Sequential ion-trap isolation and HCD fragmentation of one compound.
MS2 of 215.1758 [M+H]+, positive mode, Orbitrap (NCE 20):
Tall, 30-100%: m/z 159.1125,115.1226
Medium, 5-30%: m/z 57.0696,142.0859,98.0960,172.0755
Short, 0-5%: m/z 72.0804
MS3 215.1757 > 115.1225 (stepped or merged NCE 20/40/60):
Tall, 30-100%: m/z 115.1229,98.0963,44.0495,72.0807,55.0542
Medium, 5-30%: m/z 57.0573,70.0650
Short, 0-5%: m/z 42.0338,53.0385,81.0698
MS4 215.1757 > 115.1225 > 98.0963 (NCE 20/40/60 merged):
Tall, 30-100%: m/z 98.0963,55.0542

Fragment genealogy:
C11H23N2O2+ -(C5H8O2)-> C6H15N2+ -(H3N)-> C6H12N+
{"formula": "C11H22N2O2", "smiles": "C1CNC(C)(C)CN1C(=O)OC(C)(C)C"}
